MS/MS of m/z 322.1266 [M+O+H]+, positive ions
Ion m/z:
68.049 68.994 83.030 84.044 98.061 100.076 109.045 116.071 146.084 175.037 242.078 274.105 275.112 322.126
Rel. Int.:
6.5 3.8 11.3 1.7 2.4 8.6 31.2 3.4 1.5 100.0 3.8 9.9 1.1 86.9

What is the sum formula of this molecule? C14H18F3NO3. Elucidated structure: COC1CC(CO)N(Cc2cccc(OC(F)(F)F)c2)C1. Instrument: Bruker timsTOF Pro 2. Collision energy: 20/40/60 eV combined. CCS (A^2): 165.8.
